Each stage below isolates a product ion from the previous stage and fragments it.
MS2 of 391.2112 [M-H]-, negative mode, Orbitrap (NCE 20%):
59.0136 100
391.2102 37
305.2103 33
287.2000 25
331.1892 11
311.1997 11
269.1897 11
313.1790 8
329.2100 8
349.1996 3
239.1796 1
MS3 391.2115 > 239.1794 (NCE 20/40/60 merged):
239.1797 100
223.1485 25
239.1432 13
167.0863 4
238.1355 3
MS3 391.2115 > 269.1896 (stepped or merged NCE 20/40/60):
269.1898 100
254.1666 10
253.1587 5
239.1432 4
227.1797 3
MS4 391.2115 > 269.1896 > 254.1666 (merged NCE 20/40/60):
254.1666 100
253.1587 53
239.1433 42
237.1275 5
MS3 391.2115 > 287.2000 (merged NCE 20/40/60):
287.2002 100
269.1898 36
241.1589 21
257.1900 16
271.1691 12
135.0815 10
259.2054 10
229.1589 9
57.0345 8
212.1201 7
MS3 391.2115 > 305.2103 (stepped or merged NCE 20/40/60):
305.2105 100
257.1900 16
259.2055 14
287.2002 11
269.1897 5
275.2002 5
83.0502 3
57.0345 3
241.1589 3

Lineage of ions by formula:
C22H31O6- -(C4H8O6)-> C18H23-
C22H31O6- -(C3H6O5)-> C19H25O- -(CH3)-> C18H22O-
C22H31O6- -(C3H4O4)-> C19H27O2-
C22H31O6- -(C3H2O3)-> C19H29O3-
FORMULA	C22H32O6
CLASS	Diterpenoids
NP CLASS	Terpenoids; Diterpenoids; Labdane diterpenoids
SMILES	C12C(O)C=C(C=O)C(CCC(=CC(=O)O)COC(C)=O)C1(C)CCCC2(C)C
